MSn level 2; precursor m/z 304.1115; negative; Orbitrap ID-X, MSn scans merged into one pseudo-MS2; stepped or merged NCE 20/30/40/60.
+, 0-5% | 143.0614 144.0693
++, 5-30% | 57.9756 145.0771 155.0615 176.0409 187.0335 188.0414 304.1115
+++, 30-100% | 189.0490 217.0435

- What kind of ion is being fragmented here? [M-H]-
- what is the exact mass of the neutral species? 305.1198
- Peak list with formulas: 217.0435 C11H9N2OS-; 189.0490 C10H9N2S-; 145.0771 C9H9N2-
- How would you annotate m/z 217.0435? C11H9N2OS-
- Determine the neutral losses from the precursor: C4H9NO (morpholine) to 217.0435
- Chemical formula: C15H19N3O2S
- What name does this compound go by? 2-(4,5-Dimethyl-1H-benzoimidazol-2-ylsulfanyl)-1-morpholin-4-yl-ethanone
- Identify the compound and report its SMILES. Cc1ccc2[nH]c(SCC(=O)N3CCOCC3)nc2c1C
